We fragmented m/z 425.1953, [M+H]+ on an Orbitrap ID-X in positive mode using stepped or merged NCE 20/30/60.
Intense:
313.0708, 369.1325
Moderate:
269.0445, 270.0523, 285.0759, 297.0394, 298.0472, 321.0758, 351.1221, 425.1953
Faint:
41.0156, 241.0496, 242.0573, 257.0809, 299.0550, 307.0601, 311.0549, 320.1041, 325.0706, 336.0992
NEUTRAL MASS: 424.1886
CANDIDATE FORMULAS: C19H29N4O5P (+1.1 ppm), C25H28O6 (-1.3 ppm), C22H20N10 (+1.8 ppm), C18H28N6O4S (-2.9 ppm), C18H34ClFN4S2 (-4.1 ppm); 74 CHNOPSFCl formulas within 5 ppm
FORMULA: C25H28O6
CLASS: Benzopyrans
SMILES: COc1cc2oc3cc(O)c(CC=C(C)C)c(O)c3c(=O)c2c(CC=C(C)C)c1OC
NAME: Cowaxanthone B
MAIN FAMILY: Clusiaceae
